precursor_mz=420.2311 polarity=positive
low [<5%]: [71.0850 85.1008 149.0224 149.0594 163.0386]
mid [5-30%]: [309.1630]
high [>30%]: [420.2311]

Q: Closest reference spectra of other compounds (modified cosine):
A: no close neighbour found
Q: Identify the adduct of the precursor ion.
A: [M+H]+
Q: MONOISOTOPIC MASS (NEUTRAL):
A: 419.2243
Q: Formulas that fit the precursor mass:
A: C22H33N3O3S (-1.0 ppm), C16H34N7O2PS (+1.4 ppm), C15H36ClFN5O3P (+2.4 ppm), C30H29NO (-2.6 ppm); 44 CHNOPSFCl formulas within 5 ppm
Q: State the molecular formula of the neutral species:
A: C22H33N3O3S
Q: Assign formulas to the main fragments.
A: 309.1630 C16H25N2O2S+
Q: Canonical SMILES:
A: CCCc1ccc(S(=O)(=O)N2CCCN(C3CCN(CC4CC4)C3=O)CC2)cc1
Q: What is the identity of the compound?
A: 1-(CYCLOPROPYLMETHYL)-3-[4-(4-PROPYLBENZENESULFONYL)-1,4-DIAZEPAN-1-YL]PYRROLIDIN-2-ONE
Q: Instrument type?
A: Orbitrap ID-X
Q: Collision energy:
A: NCE 20%
